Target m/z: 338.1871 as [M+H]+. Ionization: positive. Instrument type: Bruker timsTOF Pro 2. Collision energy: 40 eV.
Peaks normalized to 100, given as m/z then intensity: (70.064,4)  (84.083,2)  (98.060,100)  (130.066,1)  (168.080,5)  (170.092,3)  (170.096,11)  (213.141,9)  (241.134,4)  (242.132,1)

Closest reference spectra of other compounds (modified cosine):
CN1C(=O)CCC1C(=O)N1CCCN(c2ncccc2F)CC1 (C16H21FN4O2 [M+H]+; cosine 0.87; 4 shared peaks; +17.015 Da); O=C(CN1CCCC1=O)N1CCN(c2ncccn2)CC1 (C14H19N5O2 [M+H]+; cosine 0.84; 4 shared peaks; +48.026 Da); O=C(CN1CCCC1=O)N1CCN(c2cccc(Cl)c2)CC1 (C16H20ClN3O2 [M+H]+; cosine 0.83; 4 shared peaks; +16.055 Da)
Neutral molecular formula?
C20H23N3O2
Annotated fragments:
241.134 C15H17N2O+, 170.096 C12H12N+, 168.080 C12H10N+, 98.060 C5H8NO+, 70.064 C4H8N+
Are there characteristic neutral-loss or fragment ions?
70.064 = pyrrolinium (proline/pyrrolidine immonium)
Compound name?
5-[4-(isoquinolin-5-yl)piperidine-1-carbonyl]-1-methylpyrrolidin-2-one
Structure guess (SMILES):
CN1C(=O)CCC1C(=O)N1CCC(c2cccc3cnccc23)CC1
